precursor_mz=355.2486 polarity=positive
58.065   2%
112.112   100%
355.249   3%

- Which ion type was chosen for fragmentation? [M+H]+
- exact_mass_neutral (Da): 354.2420
- Elemental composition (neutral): C21H30N4O
- Top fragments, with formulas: 112.112 C7H14N+
- Identify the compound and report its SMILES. Cc1ccc2[nH]c(C(=O)N3CCN(CC4CCCCN4C)CC3)cc2c1
- Instrument: Orbitrap ID-X
- Energy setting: NCE 30
